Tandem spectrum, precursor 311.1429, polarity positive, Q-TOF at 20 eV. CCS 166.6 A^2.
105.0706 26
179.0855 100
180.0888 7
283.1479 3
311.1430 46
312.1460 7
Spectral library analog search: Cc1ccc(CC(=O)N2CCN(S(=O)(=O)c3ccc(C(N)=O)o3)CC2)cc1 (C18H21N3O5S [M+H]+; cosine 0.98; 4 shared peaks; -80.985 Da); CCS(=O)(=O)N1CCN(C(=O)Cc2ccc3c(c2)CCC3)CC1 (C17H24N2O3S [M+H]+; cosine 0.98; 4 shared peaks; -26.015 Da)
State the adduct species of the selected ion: [M+H]+
Candidate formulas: C15H22N2O3S (+1.6 ppm), C12H23FN2O4S (-2.0 ppm), C20H19FO2 (-4.1 ppm), C12H21ClF2N4O (-5.1 ppm), C8H19FN8O2S (+6.6 ppm); 37 CHNOPSFCl formulas within 10 ppm
MolecularFormula: C15H22N2O3S
SMILES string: Cc1cccc(CC(=O)N2CCN(S(C)(=O)=O)C(C)C2)c1
